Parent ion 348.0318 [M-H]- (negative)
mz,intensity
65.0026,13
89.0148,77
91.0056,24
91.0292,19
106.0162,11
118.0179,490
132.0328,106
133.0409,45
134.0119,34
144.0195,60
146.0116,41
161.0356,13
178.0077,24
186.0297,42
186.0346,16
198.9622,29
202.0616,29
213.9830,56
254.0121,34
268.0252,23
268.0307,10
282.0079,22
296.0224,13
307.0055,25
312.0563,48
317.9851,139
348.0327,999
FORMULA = C16H13Cl2N3O2
FRAGMENTS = 317.9851 C14H6Cl2N3O2-, 312.0563 C16H11ClN3O2-, 213.9830 C9H6Cl2NO-, 186.0297 C9H4N3O2-, 144.0195 C7H2N3O-, 133.0409 C7H5N2O-, 89.0148 C5HN2-
SMILES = Cc1noc2ncc(C(=O)NC(C)c3ccc(Cl)cc3Cl)cc12
INSTRUMENT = Bruker timsTOF Pro 2
COLLISION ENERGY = stepped 20/40/60 eV
CCS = 182.6
